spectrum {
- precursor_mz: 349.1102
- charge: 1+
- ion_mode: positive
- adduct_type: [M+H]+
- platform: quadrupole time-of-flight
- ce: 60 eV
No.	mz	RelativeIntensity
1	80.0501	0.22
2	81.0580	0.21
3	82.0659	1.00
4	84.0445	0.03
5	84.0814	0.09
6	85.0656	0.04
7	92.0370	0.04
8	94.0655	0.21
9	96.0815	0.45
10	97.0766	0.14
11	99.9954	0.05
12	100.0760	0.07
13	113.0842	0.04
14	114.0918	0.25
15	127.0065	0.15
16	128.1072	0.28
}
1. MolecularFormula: C13H21ClN4O3S
2. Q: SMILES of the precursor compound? COC1CC(CN(C)S(=O)(=O)c2cc(Cl)cnc2N)N(C)C1
3. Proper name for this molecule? 2-amino-5-chloro-N-{[(2S,4S)-4-methoxy-1-methylpyrrolidin-2-yl]methyl}-N-methylpyridine-3-sulfonamide
